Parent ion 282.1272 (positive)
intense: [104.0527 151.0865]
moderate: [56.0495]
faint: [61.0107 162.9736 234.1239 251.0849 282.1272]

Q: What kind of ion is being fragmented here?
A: [M+H]+
Q: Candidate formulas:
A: C13H19N3O2S (+0.4 ppm), C21H15N (-1.9 ppm), C10H17F2N3O4 (+4.3 ppm), C8H14F3N7O (-4.5 ppm); 10 CHNOPSFCl formulas within 5 ppm
Q: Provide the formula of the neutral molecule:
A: C13H19N3O2S
Q: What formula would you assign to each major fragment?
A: 234.1239 C12H16N3O2+; 151.0865 C8H11N2O+; 104.0527 C4H10NS+; 56.0495 C3H6N+
Q: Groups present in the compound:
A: amide, primary amine, thioether, benzene ring
Q: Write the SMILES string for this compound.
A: N(C(=O)C(N)CCSC)c1cccc(C(=O)NC)c1
Q: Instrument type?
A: Orbitrap ID-X
Q: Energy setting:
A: NCE 15%
